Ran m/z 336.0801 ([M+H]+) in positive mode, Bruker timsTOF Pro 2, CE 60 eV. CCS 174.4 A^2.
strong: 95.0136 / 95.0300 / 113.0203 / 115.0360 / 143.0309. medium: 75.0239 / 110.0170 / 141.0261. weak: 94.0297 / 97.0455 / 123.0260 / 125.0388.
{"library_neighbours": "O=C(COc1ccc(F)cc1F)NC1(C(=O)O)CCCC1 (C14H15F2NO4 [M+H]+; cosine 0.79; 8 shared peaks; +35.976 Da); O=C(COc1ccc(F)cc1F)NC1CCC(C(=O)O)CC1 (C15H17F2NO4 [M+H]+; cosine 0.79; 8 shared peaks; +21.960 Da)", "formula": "C15H11F2N3O4", "fragments": "143.0309 C7H5F2O+, 115.0360 C6H5F2+, 113.0203 C6H3F2+", "rdbe": "11", "smiles": "O=C(COc1ccc(F)cc1F)NCc1noc(-c2ccco2)n1"}
